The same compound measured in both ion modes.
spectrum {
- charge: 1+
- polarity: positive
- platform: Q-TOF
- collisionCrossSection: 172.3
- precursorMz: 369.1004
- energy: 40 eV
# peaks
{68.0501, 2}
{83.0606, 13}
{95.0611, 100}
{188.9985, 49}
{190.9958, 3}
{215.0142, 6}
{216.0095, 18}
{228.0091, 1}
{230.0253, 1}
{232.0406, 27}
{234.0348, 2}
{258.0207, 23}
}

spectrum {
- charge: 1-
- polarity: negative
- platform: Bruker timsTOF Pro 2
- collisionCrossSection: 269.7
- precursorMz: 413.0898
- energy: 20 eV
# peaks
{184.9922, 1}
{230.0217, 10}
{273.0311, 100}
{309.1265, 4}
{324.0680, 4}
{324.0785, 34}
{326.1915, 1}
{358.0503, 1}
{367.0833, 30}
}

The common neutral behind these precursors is 368.0931 from 369.1004 as [M+H]+; 368.0916 from 413.0898 as [M+HCOO]-.
Anyone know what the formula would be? C15H18Cl2N6O. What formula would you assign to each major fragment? from the [M+HCOO]- precursor, 367.0833 C15H17Cl2N6O-; 273.0311 C10H11Cl2N4O-. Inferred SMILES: Cc1n[nH]cc1CNC(=O)N1CCN(c2ncc(Cl)cc2Cl)CC1.
